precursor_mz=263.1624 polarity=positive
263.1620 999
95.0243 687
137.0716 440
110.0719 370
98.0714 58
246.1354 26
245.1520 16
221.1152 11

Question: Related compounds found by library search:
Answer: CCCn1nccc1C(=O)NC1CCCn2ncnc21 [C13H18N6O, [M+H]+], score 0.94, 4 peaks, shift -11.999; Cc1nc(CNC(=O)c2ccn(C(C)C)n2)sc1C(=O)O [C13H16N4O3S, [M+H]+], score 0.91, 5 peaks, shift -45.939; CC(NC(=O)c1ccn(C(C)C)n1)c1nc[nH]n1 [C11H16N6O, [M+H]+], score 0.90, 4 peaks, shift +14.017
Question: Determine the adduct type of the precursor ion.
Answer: [M+H]+
Question: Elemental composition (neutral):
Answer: C12H18N6O
Question: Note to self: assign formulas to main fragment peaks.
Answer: 137.0716 C7H9N2O+; 110.0719 C5H8N3+; 98.0714 C4H8N3+; 95.0243 C4H3N2O+
Question: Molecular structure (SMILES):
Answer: Cc1nnc(CNC(=O)c2ccn(C(C)C)n2)n1C
Question: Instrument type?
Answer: Bruker timsTOF Pro 2
Question: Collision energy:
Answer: 20/40/60 eV combined
Question: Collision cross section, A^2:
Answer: 166.9
